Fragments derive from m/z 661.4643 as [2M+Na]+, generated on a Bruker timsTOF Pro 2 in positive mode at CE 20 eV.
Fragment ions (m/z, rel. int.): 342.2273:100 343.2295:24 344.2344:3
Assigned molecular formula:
C17H29N5O
Key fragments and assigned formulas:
342.2273 C17H29N5NaO+
